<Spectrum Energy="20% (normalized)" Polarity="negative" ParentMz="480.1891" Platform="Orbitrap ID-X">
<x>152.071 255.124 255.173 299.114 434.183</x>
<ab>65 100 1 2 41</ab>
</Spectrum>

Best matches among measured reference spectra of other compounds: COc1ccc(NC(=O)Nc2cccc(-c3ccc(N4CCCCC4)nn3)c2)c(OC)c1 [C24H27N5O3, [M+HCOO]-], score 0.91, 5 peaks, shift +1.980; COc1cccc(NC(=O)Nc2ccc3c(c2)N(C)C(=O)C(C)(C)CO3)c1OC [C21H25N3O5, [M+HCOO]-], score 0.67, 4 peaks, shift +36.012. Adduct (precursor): [M+HCOO]-. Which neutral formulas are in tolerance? C23H25N5O4 (+0.6 ppm), C19H30FNO9 (+1.0 ppm), C13H31F2N7O3S2 (+2.6 ppm), C13H31FN5O8P (+3.4 ppm); 70 CHNOPSFCl formulas within 5 ppm. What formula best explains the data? C23H25N5O4. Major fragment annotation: 434.183 C23H24N5O4-; 152.071 C8H10NO2-. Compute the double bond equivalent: 14. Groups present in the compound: methoxy, urea, benzene ring, morpholine. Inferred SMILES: COc1cc(NC(=O)Nc2cccc(-c3ccc(N4CCOCC4)nn3)c2)cc(OC)c1. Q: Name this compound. 3-(3,5-DIMETHOXYPHENYL)-1-{3-[6-(MORPHOLIN-4-YL)PYRIDAZIN-3-YL]PHENYL}UREA.
